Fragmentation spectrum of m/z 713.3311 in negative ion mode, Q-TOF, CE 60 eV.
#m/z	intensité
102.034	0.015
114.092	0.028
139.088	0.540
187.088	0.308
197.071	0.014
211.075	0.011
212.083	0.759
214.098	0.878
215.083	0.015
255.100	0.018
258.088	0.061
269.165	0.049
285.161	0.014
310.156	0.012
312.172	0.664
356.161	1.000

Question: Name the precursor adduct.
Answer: [2M-H]-
Question: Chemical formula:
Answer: C19H23N3O4
Question: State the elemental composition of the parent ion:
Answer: C38H45N6O8-
Question: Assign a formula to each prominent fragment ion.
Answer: 356.161 C19H22N3O4-, 312.172 C18H22N3O2-, 258.088 C13H12N3O3-, 214.098 C12H12N3O-, 212.083 C12H10N3O-, 139.088 C7H11N2O-
Question: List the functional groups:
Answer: carboxylic acid, amide, benzene ring, pyrrolidine
Question: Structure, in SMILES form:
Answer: CC(C)(C)Cc1nc(-c2cccc(C(=O)N3CCCC3C(=O)O)c2)no1
